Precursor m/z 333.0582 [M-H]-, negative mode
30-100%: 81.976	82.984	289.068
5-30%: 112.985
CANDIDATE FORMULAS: C12H18N2O5S2 (-0.7 ppm), C10H12F2N6O3S (-1.5 ppm), C8H6F4N10O (-2.2 ppm), C12H13ClF6N2 (-5.0 ppm); 50 CHNOPSFCl formulas within 5 ppm
FORMULA: C12H18N2O5S2
FRAGMENTS: 289.068 C11H17N2O3S2-, 82.984 C3HNS-, 81.976 C3NS-
SMILES: CCOCC1CCCN(S(=O)(=O)c2csnc2C(=O)O)C1
INSTRUMENT: Orbitrap ID-X, MSn scans merged into one pseudo-MS2
COLLISION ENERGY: merged NCE 20/30/40/60
